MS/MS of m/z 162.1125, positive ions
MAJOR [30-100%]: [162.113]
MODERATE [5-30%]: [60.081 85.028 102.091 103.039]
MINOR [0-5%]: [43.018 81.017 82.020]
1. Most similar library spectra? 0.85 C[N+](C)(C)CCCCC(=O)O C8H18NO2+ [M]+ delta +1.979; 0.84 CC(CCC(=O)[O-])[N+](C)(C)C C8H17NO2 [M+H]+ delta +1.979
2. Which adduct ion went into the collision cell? [M]+
3. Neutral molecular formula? C7H16NO3+
4. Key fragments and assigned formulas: 103.039 C4H7O3+, 102.091 C5H12NO+, 85.028 C4H5O2+, 60.081 C3H10N+
5. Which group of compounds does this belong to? Quaternary ammonium salts
6. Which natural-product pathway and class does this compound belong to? Fatty acids / Fatty esters
7. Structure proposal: C[N+](C)(C)CC(O)CC(=O)O
8. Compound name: L-carnitine
9. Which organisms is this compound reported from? Homo sapiens, Caenorhabditis elegans
10. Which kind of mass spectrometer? Orbitrap ID-X
11. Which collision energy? 20% (normalized)
